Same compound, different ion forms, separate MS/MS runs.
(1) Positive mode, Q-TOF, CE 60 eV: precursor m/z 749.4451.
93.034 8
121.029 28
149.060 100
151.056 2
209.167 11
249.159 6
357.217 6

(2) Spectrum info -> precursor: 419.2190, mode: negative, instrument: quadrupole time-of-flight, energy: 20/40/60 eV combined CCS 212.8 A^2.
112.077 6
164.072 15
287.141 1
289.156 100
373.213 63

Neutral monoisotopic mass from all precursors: 374.2189 from 749.4451 as [2M+H]+, 374.2208 from 419.2190 as [M+HCOO]-.
Which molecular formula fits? C21H30N2O4. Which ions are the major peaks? from the [M+HCOO]- precursor, 373.213 C21H29N2O4-; 289.156 C16H21N2O3-; 164.072 C9H10NO2-; 112.077 C6H10NO-. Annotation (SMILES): CCOc1ccc(C(=O)N2CCC(NC(=O)CC3(O)CCCC3)CC2)cc1.
